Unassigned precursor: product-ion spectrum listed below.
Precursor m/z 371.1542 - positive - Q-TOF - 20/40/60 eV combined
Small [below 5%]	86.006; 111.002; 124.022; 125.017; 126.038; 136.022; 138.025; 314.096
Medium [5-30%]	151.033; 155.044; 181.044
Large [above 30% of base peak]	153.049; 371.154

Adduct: [M+H]+
Neutral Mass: 370.1463
Precursor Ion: C19H23N4O2S+
Fragments: 314.096 C16H16N3O2S+, 181.044 C8H9N2OS+, 153.049 C7H9N2S+, 151.033 C7H7N2S+, 111.002 C4H3N2S+
Formula: C19H22N4O2S
Rdbe: 11
Groups: amide, aniline nitrogen, benzene ring, pyrrolidine, thiazole
Smiles: O=C(NC1CC1)c1cccc(CNC(=O)C2CCCN2c2nccs2)c1
